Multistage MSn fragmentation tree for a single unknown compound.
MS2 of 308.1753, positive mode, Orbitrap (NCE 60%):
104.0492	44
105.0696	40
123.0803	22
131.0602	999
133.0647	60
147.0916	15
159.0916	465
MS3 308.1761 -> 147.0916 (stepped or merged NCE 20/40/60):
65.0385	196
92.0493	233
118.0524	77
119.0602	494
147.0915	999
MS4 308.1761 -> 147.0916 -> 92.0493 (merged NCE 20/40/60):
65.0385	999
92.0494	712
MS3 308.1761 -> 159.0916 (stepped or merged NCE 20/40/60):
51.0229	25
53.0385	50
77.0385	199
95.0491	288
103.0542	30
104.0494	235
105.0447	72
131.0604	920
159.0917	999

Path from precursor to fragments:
C19H22N3O+ -(C10H11NO)-> C9H11N2+ -(C3H5N)-> C6H6N+
C19H22N3O+ -(C9H11NO)-> C10H11N2+
{"adduct": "[M+H]+", "formula": "C19H21N3O", "smiles": "c12ccccc1c(CNC(=O)c1cc(C)cc(C)c1)nn2CC"}
